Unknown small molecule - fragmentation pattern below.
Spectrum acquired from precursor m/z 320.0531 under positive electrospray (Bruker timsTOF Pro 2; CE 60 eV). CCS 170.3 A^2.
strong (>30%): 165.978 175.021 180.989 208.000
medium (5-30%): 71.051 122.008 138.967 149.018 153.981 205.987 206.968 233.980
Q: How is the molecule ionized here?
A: [M+H]+
Q: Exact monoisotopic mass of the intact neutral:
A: 319.0449
Q: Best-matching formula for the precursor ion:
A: C14H14N3O2S2+
Q: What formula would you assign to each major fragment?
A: 233.980 C9H4N3OS2+; 208.000 C8H6N3S2+; 71.051 C4H7O+
Q: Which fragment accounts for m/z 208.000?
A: C8H6N3S2+
Q: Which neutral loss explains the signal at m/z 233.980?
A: C5H10O
Q: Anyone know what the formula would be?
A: C14H13N3O2S2
Q: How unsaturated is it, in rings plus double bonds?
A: 10
Q: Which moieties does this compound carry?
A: amide; benzene ring; thiazole
Q: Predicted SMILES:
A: O=C(CC1CCCO1)Nc1nc2ccc3scnc3c2s1
